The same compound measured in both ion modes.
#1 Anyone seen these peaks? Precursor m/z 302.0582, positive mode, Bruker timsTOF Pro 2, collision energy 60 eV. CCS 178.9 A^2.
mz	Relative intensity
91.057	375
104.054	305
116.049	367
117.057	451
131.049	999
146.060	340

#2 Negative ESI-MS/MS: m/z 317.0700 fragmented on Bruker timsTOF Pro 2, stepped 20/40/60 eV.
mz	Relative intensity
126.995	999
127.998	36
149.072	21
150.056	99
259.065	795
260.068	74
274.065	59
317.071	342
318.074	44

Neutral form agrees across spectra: 318.0775 from 302.0582 as [M+H-NH3]+; 318.0773 from 317.0700 as [M-H]-.
formula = C16H15ClN2O3
fragments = from the [M+H-NH3]+ precursor, 146.060 C9H8NO+, 131.049 C9H7O+, 117.057 C8H7N+, 116.049 C8H6N+
smiles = NC(=O)Cc1ccc(NC(=O)COc2ccc(Cl)cc2)cc1
